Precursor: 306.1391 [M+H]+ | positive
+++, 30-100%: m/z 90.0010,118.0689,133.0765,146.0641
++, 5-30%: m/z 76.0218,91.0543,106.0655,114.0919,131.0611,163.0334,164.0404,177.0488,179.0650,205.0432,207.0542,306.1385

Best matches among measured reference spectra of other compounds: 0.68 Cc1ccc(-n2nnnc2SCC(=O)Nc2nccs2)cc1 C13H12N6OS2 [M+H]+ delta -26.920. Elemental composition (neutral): C14H19N5OS. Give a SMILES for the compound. n1nnc(SCC(=O)NC(C)CC)n1-c1ccc(C)cc1. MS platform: Bruker timsTOF Pro 2. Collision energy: 20/40/60 eV combined. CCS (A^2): 174.4.
